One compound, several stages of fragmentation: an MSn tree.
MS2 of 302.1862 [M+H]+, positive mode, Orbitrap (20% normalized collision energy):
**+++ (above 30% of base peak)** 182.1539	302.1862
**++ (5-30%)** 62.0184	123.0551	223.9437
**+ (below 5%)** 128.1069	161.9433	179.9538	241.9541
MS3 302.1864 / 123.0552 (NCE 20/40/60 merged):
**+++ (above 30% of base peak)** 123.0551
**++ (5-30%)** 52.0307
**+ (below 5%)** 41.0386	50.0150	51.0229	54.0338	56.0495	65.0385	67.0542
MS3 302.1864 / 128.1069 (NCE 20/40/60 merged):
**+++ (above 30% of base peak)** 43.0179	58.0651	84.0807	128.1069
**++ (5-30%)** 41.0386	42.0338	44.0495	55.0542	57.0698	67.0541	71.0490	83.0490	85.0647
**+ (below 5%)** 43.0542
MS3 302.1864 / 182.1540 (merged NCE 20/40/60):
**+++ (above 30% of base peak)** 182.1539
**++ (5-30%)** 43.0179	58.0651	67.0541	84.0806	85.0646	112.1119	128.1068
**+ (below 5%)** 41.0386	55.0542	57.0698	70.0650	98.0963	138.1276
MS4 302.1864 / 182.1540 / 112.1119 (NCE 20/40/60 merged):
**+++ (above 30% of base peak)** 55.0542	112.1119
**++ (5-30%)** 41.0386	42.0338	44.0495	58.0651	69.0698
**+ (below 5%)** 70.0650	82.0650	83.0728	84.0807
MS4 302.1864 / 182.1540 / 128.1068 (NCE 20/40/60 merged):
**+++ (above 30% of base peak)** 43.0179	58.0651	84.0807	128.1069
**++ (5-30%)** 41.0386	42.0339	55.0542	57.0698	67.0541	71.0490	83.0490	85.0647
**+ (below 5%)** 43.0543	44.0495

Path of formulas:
C17H24N3O2+, minus C10H10N2O gives C7H14NO+
C17H24N3O2+, minus C6H4N2O gives C11H20NO+, minus C4H6O gives C7H14N+
C17H24N3O2+, minus C6H4N2O gives C11H20NO+, minus C4H6 gives C7H14NO+
1. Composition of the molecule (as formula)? C17H23N3O2
2. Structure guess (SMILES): N#Cc1ccnc(OCC2CCCN(CC3CCCO3)C2)c1
